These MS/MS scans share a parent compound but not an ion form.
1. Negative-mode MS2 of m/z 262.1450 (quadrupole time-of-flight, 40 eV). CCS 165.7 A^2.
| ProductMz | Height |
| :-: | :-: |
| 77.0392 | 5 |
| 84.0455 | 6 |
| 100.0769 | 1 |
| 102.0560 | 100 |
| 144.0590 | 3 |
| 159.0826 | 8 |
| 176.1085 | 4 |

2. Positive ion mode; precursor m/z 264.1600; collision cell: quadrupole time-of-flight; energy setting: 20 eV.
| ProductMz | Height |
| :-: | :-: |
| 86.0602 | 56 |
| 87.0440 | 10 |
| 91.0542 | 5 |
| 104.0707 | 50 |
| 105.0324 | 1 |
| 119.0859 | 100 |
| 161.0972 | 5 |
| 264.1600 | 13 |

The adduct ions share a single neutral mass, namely 263.1523 from 262.1450 as [M-H]-, 263.1527 from 264.1600 as [M+H]+.
Question: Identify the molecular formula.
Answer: C15H21NO3
Question: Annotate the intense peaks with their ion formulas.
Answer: from the [M-H]- precursor, 176.1085 C11H14NO-; 159.0826 C11H11O-; 102.0560 C4H8NO2-; 84.0455 C4H6NO-; 77.0392 C6H5-
Question: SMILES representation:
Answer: CC(C)(CC(=O)NCCCC(=O)O)c1ccccc1
